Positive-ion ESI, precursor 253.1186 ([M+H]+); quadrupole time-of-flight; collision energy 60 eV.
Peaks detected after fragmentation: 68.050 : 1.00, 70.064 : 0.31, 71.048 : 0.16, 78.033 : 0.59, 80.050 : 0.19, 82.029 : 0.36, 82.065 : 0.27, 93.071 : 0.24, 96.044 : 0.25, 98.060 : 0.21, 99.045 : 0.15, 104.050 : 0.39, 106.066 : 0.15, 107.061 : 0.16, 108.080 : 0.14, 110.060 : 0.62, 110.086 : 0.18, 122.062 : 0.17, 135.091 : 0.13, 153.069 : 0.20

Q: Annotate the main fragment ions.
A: 110.060 C6H8NO+, 78.033 C5H4N+, 68.050 C4H6N+
Q: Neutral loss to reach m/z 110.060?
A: C6H9NO3
Q: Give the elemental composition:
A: C12H16N2O4
Q: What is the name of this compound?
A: 1-[2-(3,5-dimethyl-1,2-oxazol-4-yl)acetyl]pyrrolidine-3-carboxylic acid
Q: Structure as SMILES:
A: Cc1noc(C)c1CC(=O)N1CCC(C(=O)O)C1
